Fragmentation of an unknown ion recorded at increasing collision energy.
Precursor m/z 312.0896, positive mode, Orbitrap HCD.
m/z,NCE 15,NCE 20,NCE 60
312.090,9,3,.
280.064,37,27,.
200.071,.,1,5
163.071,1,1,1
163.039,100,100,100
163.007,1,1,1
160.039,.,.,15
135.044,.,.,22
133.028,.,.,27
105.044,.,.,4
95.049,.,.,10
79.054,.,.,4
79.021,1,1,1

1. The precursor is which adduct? [M+H]+
2. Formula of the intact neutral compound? C14H17NO5S
3. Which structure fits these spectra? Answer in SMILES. COC(=O)c1ccccc1C(=O)N1CCC(S(C)(=O)=O)C1
